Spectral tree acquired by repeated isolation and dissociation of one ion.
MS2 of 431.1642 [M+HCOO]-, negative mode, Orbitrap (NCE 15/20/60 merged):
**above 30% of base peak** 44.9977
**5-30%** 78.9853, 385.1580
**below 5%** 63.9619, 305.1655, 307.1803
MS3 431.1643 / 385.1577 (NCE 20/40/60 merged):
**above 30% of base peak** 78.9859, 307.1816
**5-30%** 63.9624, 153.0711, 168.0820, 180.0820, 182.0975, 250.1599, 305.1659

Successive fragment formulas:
C22H27N2O5S-, minus CH2O2 gives C21H25N2O3S-
formula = C21H26N2O3S
smiles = CS(=O)(=O)N(CC(=O)NC1CCCCC1)c1ccc2c3c(cccc13)CC2
